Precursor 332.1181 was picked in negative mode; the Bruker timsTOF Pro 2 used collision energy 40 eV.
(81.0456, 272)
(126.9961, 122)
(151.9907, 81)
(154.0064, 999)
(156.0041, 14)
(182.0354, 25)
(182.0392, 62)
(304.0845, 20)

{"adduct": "[M-H]-", "neutral_mass": "333.1244", "candidate_formulas": "C15H19N5O2S (-1.7 ppm), C17H20ClN3O2 (+2.9 ppm), C12H18ClF2N7 (-8.0 ppm), C14H20FNO7 (+9.0 ppm), C22H20ClN (-9.2 ppm); 56 CHNOPSFCl formulas within 10 ppm", "formula": "C17H20ClN3O2", "smiles": "Cc1nccn1CCCC(=O)NC1CCOc2c(Cl)cccc21", "name": "N-(8-chloro-3,4-dihydro-2H-1-benzopyran-4-yl)-4-(2-methyl-1H-imidazol-1-yl)butanamide"}
